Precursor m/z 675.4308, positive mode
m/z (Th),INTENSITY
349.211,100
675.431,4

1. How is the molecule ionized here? [2M+Na]+
2. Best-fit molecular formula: C17H30N2O4
3. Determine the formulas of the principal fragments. 349.211 C17H30N2NaO4+
4. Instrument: Bruker timsTOF Pro 2
5. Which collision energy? 20/40/60 eV combined
6. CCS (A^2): 266.1
